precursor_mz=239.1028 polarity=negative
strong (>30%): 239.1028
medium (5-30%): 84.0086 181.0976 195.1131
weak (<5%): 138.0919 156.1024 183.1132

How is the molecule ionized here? [M-H]-
Suggest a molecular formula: C11H16N2O4
Proposed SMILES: CN1C(=O)N(CC(=O)O)C(=O)C12CCCCC2
Which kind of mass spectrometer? Orbitrap ID-X
CE: 20% (normalized)
